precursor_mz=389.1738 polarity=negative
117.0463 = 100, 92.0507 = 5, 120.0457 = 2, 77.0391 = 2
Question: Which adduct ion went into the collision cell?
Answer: [M-H]-
Question: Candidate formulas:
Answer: C17H33ClF2O3S (+1.0 ppm), C21H22N6O2 (+1.7 ppm), C10H25ClF2N10O2 (-2.0 ppm), C10H24F2N8O6 (+6.1 ppm); 101 CHNOPSFCl formulas within 10 ppm
Question: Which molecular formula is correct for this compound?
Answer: C21H22N6O2
Question: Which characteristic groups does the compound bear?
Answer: amide, benzene ring, piperidine
Question: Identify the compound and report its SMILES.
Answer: N(Cc1nnnn1-c1ccccc1)C(=O)C1CCCCN1C(=O)c1ccccc1
Question: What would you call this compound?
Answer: 1-benzoyl-N-[(1-phenyl-1H-1,2,3,4-tetrazol-5-yl)methyl]piperidine-2-carboxamide
Question: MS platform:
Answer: Bruker timsTOF Pro 2
Question: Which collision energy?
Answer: 60 eV
Question: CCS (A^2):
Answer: 191.1
